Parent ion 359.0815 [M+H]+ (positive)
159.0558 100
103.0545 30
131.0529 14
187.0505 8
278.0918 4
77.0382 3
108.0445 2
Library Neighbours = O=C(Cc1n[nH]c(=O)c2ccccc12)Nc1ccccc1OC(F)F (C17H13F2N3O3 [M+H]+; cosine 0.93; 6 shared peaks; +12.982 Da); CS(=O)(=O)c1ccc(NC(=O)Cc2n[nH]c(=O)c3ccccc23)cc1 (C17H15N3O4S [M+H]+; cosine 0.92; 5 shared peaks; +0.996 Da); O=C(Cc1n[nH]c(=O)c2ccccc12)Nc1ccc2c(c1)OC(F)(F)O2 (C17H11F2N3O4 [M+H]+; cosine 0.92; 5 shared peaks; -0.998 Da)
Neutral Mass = 358.0736
Formula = C16H14N4O4S
Precursor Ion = C16H15N4O4S+
Fragments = 278.0918 C16H12N3O2+, 187.0505 C10H7N2O2+, 159.0558 C9H7N2O+
Groups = amide; sulfonamide; benzene ring
Smiles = NS(=O)(=O)c1ccc(NC(=O)Cc2n[nH]c(=O)c3ccccc23)cc1
Instrument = Bruker timsTOF Pro 2
Collision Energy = 40 eV
Ccs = 185.0
